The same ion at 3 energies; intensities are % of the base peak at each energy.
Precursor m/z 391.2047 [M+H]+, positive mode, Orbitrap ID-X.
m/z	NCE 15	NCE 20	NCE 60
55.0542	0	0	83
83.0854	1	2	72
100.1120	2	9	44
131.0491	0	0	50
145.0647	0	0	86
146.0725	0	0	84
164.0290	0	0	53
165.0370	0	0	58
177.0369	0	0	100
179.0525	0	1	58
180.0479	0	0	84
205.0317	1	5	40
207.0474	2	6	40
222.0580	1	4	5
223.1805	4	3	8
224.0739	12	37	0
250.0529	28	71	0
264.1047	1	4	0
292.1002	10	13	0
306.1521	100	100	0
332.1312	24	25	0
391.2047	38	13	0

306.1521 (C17H24NO2S+) dominates at low energy and 177.0369 (C10H9OS+) at high energy.
Fragment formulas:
332.1312 C18H22NO3S+; 306.1521 C17H24NO2S+; 292.1002 C15H18NO3S+; 250.0529 C12H12NO3S+; 224.0739 C11H14NO2S+; 207.0474 C11H11O2S+; 205.0317 C11H9O2S+; 180.0479 C9H10NOS+
Which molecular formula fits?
C21H30N2O3S
Elucidated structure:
COc1ccccc1C1C(C(=O)NC(C)C)SCC(=O)N1C1CCCCC1
